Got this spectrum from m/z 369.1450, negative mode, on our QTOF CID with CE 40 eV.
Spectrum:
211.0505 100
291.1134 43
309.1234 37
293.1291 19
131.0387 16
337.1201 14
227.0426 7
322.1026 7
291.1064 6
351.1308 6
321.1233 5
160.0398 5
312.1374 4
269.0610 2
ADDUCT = [M-H]-
NEUTRAL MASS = 370.1529
FORMULA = C20H22N2O5
RDBE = 11
GROUPS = ester, amide, methoxy, pyridine, pyrrolidine, furan
SMILES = COC(=O)C1CC2CCCCC2N1C(=O)c1ccc(-c2ccco2)[nH]c1=O
